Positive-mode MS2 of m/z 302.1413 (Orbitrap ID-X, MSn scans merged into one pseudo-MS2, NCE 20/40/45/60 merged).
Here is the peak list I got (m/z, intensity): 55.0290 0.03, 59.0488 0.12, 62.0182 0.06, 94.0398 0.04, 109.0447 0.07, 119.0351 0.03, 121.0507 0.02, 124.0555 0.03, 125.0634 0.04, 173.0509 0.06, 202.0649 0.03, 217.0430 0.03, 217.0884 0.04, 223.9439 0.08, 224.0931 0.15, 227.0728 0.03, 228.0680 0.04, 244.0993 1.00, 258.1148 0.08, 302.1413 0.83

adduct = [M+H]+
formula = C15H16FN5O
diagnostic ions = 109.0447 = fluorobenzyl
smiles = COCCn1cnc2c(Nc3cc(F)ccc3C)ncnc21
